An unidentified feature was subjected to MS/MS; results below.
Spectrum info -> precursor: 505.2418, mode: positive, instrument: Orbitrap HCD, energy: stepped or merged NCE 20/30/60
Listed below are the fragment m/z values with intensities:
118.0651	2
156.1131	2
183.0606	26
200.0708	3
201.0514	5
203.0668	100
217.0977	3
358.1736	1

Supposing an [M+H]+ ion, M works out to 505.2418 - 1.0073 = 504.2345 Da.
formula_candidates=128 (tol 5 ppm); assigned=C29H30F2N4O2; error=+1.7 ppm; rdbe=16
The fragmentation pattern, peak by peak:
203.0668 C13H9F2+, loss of C16H22N4O2
201.0514 C13H7F2+, loss of C16H24N4O2
200.0708 C12H10NO2+, loss of C17H21F2N3
183.0606 C13H8F+, loss of C16H23FN4O2
Substructures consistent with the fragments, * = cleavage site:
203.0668 *C(c1ccc(F)cc1)c1ccc(F)cc1
201.0514 *C(c1ccc(F)cc1)c1ccc(F)cc1
200.0708 *C(=O)CC(*)C(=O)N1Cc2ccccc2C1
Compound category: Benzenoids > Benzene and substituted derivatives > Diphenylmethanes
Identified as 1G244 (C29H30F2N4O2); SMILES: NC(CC(=O)N1CCN(C(c2ccc(F)cc2)c2ccc(F)cc2)CC1)C(=O)N1Cc2ccccc2C1
